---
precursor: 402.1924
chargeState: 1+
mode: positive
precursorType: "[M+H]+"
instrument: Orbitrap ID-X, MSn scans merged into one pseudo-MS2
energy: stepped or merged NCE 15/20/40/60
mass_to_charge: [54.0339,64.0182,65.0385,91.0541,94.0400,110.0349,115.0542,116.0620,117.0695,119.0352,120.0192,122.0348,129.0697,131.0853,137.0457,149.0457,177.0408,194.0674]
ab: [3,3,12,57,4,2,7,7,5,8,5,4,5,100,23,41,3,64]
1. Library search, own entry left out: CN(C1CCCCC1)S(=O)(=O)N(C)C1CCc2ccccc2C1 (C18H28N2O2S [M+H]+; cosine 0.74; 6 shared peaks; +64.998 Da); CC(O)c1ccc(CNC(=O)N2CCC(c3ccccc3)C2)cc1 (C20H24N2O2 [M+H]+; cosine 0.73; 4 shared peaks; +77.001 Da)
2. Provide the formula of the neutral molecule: C23H23N5O2
3. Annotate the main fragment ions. 194.0674 C7H8N5O2+, 149.0457 C6H5N4O+, 137.0457 C5H5N4O+, 131.0853 C10H11+, 91.0541 C7H7+
4. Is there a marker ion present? 91.0541 = benzyl/tropylium
5. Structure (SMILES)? O=C(Cn1ncc2c(=O)[nH]cnc21)NC(CCCc1ccccc1)c1ccccc1
